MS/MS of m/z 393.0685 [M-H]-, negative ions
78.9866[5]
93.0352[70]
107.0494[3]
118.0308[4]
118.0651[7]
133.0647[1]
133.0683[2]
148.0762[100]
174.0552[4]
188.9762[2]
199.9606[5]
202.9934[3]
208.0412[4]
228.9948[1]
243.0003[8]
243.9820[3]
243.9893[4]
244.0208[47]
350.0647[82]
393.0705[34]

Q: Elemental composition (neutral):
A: C18H19ClN2O4S
Q: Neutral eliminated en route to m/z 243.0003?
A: C9H10O2
Q: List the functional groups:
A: sulfone, urea, benzene ring, aryl chloride
Q: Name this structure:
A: 1-[(3-chloro-4-methanesulfonylphenyl)methyl]-3-(2-methyl-2,3-dihydro-1-benzofuran-3-yl)urea
Q: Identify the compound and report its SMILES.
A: CC1Oc2ccccc2C1NC(=O)NCc1ccc(S(C)(=O)=O)c(Cl)c1
Q: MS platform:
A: Bruker timsTOF Pro 2
Q: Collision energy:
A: stepped 20/40/60 eV
Q: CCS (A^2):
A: 193.9
